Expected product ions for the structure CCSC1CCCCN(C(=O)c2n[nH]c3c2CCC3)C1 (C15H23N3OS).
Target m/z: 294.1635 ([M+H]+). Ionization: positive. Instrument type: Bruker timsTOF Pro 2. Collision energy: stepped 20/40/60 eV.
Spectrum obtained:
TALL:
135.0557 232.1449
MEDIUM:
164.0822 294.1637 77.0387 152.0824 81.0700
SHORT:
98.0967 79.0543
Collision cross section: 167.9
